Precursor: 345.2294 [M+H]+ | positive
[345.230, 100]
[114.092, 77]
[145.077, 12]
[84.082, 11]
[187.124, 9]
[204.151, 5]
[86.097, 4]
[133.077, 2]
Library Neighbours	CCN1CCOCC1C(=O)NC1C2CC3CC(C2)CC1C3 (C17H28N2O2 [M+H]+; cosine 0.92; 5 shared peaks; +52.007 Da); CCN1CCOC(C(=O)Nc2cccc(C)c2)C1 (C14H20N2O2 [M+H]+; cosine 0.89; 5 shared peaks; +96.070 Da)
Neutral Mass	344.2212
Formula	C19H28N4O2
Fragments	204.151 C12H18N3+, 187.124 C12H15N2+, 145.077 C9H9N2+, 114.092 C6H12NO+, 86.097 C5H12N+, 84.082 C5H10N+
Name	4-ethyl-N-{2-[1-(propan-2-yl)-1H-1,3-benzodiazol-2-yl]ethyl}morpholine-3-carboxamide
Smiles	CCN1CCOCC1C(=O)NCCc1nc2ccccc2n1C(C)C
Instrument	Bruker timsTOF Pro 2
Collision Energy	stepped 20/40/60 eV
Ccs	184.7
